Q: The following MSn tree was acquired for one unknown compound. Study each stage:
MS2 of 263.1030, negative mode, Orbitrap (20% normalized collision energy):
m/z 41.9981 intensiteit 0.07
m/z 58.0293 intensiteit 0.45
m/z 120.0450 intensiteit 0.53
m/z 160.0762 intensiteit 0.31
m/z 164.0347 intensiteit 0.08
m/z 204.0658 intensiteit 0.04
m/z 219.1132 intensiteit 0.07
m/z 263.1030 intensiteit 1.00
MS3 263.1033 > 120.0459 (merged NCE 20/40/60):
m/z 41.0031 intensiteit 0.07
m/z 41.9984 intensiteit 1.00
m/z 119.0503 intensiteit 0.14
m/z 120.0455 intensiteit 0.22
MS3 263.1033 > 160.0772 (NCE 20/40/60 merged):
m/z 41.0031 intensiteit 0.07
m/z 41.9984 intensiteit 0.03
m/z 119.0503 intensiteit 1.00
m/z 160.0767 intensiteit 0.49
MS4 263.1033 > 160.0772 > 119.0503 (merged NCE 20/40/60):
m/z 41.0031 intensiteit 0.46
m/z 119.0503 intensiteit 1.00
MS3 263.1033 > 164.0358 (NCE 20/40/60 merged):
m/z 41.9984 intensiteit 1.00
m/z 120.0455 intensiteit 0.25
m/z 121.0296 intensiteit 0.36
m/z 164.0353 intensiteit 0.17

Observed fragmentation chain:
C13H15N2O4- -(C6H9NO3)-> C7H6NO-
C13H15N2O4- -(C3H5NO3)-> C10H10NO- -(C2H3N)-> C8H7O-
C13H15N2O4- -(C5H9NO)-> C8H6NO3-
Q: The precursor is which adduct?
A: [M-H]-
Q: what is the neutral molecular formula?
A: C13H16N2O4
Q: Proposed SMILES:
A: CC(C)(CC(N)=O)NC(=O)c1ccc(C(=O)O)cc1
